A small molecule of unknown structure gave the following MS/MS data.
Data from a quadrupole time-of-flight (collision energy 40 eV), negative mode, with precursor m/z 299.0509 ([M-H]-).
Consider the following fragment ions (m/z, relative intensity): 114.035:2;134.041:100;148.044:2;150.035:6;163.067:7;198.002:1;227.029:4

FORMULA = C12H13FN2O4S
GROUPS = carboxylic acid; nitrile; sulfonamide; benzene ring; aryl fluoride
SMILES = Cc1cc(F)cc(C#N)c1S(=O)(=O)N(C)C(C)C(=O)O
